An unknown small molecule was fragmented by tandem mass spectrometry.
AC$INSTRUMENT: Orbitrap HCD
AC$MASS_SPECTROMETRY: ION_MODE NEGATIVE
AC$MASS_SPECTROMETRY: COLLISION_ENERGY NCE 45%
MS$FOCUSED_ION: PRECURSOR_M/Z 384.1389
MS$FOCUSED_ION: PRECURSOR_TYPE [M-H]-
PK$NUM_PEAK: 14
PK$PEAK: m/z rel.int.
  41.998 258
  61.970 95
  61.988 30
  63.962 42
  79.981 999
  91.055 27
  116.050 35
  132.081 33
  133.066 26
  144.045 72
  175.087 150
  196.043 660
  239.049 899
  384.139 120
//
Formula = C20H23N3O3S
Smiles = CN1Cc2ccccc2C(NC(=O)c2cc3c(c(S(N)(=O)=O)c2)CCC3)C1
